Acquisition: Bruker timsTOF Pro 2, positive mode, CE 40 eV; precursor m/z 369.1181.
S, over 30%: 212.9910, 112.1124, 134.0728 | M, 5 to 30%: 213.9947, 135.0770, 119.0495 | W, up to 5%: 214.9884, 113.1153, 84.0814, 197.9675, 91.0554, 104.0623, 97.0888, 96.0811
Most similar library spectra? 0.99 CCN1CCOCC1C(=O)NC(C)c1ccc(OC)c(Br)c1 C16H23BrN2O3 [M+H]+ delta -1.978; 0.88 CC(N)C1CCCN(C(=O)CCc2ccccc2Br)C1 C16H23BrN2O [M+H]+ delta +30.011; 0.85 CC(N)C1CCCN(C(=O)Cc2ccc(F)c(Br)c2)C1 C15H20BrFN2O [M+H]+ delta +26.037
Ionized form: [M+H]+
Composition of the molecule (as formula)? C17H25BrN2O2
Report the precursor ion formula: C17H26BrN2O2+
Which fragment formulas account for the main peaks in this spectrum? 212.9910 C9H10BrO+; 134.0728 C9H10O+; 112.1124 C7H14N+
Substructure-indicative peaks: 91.0554 = benzyl/tropylium; 84.0814 = tetrahydropyridinium (piperidine type)
Please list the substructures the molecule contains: amide; methoxy; secondary amine; benzene ring; piperidine; aryl bromide
Give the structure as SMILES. COc1ccc(C(C)NC(=O)C2NCCCC2(C)C)cc1Br
